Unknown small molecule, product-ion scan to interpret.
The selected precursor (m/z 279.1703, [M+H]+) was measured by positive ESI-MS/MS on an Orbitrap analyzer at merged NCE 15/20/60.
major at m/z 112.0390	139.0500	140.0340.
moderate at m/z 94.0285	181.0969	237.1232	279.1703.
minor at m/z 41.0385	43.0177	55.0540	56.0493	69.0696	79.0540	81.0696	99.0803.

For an [M+H]+ ion, the uncharged species has mass 279.1703 - 1.0073 = 278.1630 Da.
Of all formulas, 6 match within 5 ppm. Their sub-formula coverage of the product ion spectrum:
C15H22N2O3 -0.1 ppm, 100%
C13H24F2N2S +0.7 ppm, 23%
C9H23N6O2P +3.6 ppm, 29%
Top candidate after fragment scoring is C15H22N2O3 at -0.1 ppm with RDBE 6.
How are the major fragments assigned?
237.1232 C12H17N2O3+, loss of propene (C3H6)
181.0969 C9H13N2O2+, loss of C6H10O
139.0500 C6H7N2O2+, loss of C9H16O
112.0390 C5H6NO2+, loss of C10H17NO
99.0803 C6H11O+, loss of C9H12N2O2
94.0285 C5H4NO+, loss of C10H19NO2
81.0696 C6H9+, loss of C9H14N2O3
Which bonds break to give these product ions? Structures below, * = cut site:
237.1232 *Oc1cccc(C(=O)NC2(C)CCOCC2)n1
181.0969 *NC(=O)c1cccc(OC(C)C)n1
139.0500 *NC(=O)c1cccc(O*)n1
99.0803 *C1(C)CCOCC1
With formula C15H22N2O3, the structure that explains the spectrum is C(C)(C)Oc1cccc(C(=O)NC2(C)CCOCC2)n1.
Other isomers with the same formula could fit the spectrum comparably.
